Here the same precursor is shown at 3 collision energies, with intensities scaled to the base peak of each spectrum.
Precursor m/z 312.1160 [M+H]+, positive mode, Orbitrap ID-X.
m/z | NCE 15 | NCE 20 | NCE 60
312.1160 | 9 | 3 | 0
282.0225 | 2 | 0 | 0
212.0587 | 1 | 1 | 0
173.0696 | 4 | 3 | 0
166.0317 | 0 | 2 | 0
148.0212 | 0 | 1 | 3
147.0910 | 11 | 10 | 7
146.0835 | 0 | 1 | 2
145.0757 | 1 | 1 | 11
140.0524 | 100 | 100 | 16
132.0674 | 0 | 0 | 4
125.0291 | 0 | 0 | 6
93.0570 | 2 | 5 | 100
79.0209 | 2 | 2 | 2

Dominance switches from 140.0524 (C7H10NS+) to 93.0570 (C6H7N+) across the collision energy range.
MS2 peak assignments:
147.0910 C9H11N2+, 145.0757 C9H9N2+, 140.0524 C7H10NS+, 93.0570 C6H7N+
Molecular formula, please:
C17H17N3OS
Give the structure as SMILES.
CSc1ccccc1NC(=O)Nc1cn(C)c2ccccc12
